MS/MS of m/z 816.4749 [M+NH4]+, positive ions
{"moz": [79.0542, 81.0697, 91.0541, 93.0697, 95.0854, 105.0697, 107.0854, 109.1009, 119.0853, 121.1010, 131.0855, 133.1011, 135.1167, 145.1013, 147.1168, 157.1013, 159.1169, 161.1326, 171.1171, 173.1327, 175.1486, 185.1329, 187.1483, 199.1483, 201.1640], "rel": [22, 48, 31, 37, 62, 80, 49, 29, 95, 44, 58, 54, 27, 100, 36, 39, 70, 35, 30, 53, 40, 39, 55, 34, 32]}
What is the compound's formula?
C41H66O15
Interpreted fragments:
187.1483 C14H19+, 159.1169 C12H15+, 145.1013 C11H13+, 133.1011 C10H13+, 131.0855 C10H11+, 119.0853 C9H11+, 105.0697 C8H9+, 95.0854 C7H11+
Q: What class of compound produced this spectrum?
Prenol lipids / Terpene glycosides
SMILES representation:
CC1(CO)CCC2(C(=O)OC3OC(CO)C(O)C(O)C3O)CCC3(C)C(=CCC4C5(C)CC(O)C(OC6OCC(O)C(O)C6O)C(C)(CO)C5CCC43C)C2C1
MS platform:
Orbitrap ID-X
Which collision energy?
NCE 60%
